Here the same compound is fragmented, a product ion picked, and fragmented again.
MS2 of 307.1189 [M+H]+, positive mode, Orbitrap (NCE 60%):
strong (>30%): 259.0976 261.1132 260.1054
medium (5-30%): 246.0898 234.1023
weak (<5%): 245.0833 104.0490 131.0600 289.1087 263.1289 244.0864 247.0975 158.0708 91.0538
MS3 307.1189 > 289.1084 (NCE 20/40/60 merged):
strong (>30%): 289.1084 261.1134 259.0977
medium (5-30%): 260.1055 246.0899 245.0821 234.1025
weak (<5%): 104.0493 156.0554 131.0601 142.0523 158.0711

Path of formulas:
C17H15N4O2+ -(H2O)-> C17H13N4O+
formula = C17H14N4O2
smiles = n1c(-c2cccnc2)ccnc1Nc1cc(C(=O)O)ccc1C
